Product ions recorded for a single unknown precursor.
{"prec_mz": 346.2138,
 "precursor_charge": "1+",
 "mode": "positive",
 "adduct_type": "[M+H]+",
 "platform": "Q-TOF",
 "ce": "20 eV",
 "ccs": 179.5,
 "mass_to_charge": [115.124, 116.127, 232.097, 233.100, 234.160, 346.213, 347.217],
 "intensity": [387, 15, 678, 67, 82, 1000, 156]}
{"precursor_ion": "C19H28N3O3+", "fragments": "234.160 C13H20N3O+; 232.097 C13H14NO3+; 115.124 C6H15N2+", "formula": "C19H27N3O3", "smiles": "CN1CCCN(C(=O)c2ccccc2NC(=O)C2CCOCC2)CC1"}
